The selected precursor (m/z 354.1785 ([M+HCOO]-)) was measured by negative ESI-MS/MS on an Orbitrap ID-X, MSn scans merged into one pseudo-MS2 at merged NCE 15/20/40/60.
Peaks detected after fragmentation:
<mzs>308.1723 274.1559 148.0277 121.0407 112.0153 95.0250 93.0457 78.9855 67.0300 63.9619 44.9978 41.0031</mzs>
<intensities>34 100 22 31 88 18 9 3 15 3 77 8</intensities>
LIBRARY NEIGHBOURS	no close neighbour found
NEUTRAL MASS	309.1801
FORMULA	C14H23N5O3
FRAGMENTS	308.1723 C14H22N5O3-, 121.0407 C6H5N2O-, 112.0153 C3H2N3O2-, 95.0250 C4H3N2O-, 67.0300 C3H3N2-
SMILES	CC(C)(CNC(=O)CCn1cc([N+](=O)[O-])cn1)N1CCCC1
